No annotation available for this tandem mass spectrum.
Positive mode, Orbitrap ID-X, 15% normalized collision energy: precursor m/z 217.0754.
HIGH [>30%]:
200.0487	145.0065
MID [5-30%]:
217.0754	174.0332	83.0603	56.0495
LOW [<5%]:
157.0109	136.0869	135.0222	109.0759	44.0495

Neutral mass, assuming [M+H]+: 217.0754 - 1.0073 = 216.0681 Da.
A 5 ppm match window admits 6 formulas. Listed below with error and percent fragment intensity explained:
C7H12N4O2S +0.1 ppm, 99%
C5H6F2N8 -1.0 ppm, 44%
C6H14ClFN2O3 +2.0 ppm, 79%
C6H14ClFN2O3 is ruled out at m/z 135.0222, a fragment that C7H12N4O2S explains as C3H7N2O2S+.
Since C7H12N4O2S explains more fragment intensity than any rival, it was chosen (+0.1 ppm, RDBE 4).
Formulas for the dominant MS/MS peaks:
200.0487 C7H10N3O2S+, loss of ammonia (H3N)
174.0332 C5H8N3O2S+, loss of C2H5N
145.0065 C4H5N2O2S+, loss of C3H8N2
135.0222 C3H7N2O2S+, loss of C4H6N2
83.0603 C4H7N2+, loss of C3H6N2O2S
56.0495 C3H6N+, loss of C4H7N3O2S
Suggested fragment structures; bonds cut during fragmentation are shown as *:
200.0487 *C1CN(S(=O)(=O)c2cnn(C)c2)C1
145.0065 *S(=O)(=O)c1cnn(C)c1
135.0222 *S(=O)(=O)N1CC(N)C1
83.0603 *c1cnn(C)c1
Verdict: 1-[(1-methyl-1H-pyrazol-4-yl)sulfonyl]azetidin-3-amine, formula C7H12N4O2S, SMILES Cn1cc(S(=O)(=O)N2CC(N)C2)cn1.
